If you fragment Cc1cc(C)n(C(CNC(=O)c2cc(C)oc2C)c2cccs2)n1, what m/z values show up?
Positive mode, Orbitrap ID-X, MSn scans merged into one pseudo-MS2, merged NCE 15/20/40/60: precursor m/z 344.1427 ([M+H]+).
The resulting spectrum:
(43.018,74.7), (53.039,24.7), (81.033,22.7), (95.049,2.7), (123.044,100.0), (248.074,24.2), (344.142,2.5)
